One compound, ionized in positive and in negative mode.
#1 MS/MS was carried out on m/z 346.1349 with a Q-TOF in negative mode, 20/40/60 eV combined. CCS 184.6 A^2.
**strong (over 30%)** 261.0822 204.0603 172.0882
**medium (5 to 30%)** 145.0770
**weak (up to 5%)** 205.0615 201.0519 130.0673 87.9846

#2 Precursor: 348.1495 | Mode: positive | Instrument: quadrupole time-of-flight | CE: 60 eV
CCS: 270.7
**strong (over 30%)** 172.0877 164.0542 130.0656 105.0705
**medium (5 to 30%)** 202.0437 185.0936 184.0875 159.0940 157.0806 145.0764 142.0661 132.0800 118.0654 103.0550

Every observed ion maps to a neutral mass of 347.1422 from 346.1349 as [M-H]-, 347.1422 from 348.1495 as [M+H]+.
Predicted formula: C16H21N5O2S
Fragmentation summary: from the [M-H]- precursor, 261.0822 C12H13N4OS-, 204.0603 C10H10N3S-, 172.0882 C10H10N3-, 87.9846 C2H2NOS-
Annotated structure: n1(-c2ccc(C)cc2C)cnnc1SCC(=O)NC(=O)NCCC
